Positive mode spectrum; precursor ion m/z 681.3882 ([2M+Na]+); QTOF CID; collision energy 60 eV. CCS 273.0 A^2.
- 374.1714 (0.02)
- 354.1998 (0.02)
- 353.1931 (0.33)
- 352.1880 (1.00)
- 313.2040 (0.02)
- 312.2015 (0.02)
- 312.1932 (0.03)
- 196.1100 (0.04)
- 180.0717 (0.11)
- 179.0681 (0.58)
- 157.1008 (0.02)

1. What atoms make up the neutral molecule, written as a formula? C20H27NO3
2. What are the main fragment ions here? 352.1880 C20H27NNaO3+, 196.1100 C12H15NNa+, 179.0681 C8H12NaO3+
3. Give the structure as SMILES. CC(C)CC(CC(=O)O)C(=O)N1CC2CC(c3ccccc3)C2C1
